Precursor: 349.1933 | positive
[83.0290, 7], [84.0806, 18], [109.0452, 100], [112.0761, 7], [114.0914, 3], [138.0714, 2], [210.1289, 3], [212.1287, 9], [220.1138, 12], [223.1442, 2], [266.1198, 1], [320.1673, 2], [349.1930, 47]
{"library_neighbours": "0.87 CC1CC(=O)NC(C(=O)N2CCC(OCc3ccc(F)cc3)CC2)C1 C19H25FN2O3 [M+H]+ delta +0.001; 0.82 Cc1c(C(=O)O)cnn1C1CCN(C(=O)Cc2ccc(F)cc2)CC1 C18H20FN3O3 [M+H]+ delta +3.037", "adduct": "[M+H]+", "formula": "C19H25FN2O3", "fragments": "220.1138 C13H15FNO+, 109.0452 C7H6F+, 84.0806 C5H10N+", "rdbe": "8", "groups": "amide; lactam; benzene ring; piperidine; aryl fluoride", "smiles": "CC1(C(=O)N2CCCC(OCc3ccccc3F)C2)CCC(=O)NC1", "name": "5-[(3S)-3-[(2-fluorophenyl)methoxy]piperidine-1-carbonyl]-5-methylpiperidin-2-one", "instrument": "Bruker timsTOF Pro 2", "collision_energy": "20/40/60 eV combined", "ccs": "172.3"}
